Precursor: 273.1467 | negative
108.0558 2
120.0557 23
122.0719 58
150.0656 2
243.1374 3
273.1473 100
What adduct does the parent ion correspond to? [M-H]-. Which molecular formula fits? C13H18N6O. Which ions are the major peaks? 122.0719 C6H8N3-, 120.0557 C6H6N3-. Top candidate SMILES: Cc1ccnc(N(C)CC2OCCC2c2ncn[nH]2)n1. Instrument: Bruker timsTOF Pro 2. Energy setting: stepped 20/40/60 eV. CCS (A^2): 170.0.
